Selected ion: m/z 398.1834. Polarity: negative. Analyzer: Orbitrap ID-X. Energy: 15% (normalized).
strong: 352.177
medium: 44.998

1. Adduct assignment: [M+HCOO]-
2. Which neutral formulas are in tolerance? C19H23N5O2 (+0.1 ppm), C10H25FN9O2P (-0.3 ppm), C14H26F3N5S (-2.6 ppm), C16H24FN5O3 (-3.2 ppm), C16H29F2NO3S (+4.5 ppm); 17 CHNOPSFCl formulas within 5 ppm
3. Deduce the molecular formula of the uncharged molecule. C19H23N5O2
4. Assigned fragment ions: 352.177 C19H22N5O2-
5. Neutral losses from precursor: CH2O2 (formic acid from the adduct) to 352.177
6. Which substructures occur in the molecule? amide; pyridine; piperidine
7. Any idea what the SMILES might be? O=C(NC1CCCN(c2cccnn2)C1)C1CCOC1c1cccnc1
